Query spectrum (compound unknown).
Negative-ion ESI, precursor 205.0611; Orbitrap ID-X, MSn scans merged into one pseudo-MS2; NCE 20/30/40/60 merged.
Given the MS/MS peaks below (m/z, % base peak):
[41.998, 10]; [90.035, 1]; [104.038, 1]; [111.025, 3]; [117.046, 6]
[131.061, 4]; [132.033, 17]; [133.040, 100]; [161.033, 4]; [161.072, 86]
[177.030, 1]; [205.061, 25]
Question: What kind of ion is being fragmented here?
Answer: [M-H]-
Question: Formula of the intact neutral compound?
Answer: C10H10N2O3
Question: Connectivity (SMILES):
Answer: c1cc2[nH]c(=O)n(CC)c2cc1C(=O)O
